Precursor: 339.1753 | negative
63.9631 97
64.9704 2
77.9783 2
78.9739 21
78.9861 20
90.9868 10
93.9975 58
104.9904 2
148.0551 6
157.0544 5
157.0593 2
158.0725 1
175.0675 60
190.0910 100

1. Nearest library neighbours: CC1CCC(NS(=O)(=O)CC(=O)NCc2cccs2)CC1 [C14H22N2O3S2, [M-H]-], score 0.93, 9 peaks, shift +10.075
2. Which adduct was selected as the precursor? [M-H]-
3. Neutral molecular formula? C17H28N2O3S
4. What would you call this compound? 2-[(4-methylcyclohexyl)sulfamoyl]-N-{tricyclo[3.2.1.0,2,4]octan-3-yl}acetamide
5. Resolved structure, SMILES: CC1CCC(NS(=O)(=O)CC(=O)NC2C3C4CCC(C4)C23)CC1
6. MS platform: Bruker timsTOF Pro 2
7. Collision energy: 60 eV
8. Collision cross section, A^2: 190.0
